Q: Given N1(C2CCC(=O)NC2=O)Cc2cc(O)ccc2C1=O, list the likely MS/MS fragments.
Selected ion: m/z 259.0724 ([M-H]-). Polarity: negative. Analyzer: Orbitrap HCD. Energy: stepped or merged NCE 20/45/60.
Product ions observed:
146.024 24
148.040 55
160.040 17
216.066 10
259.071 100
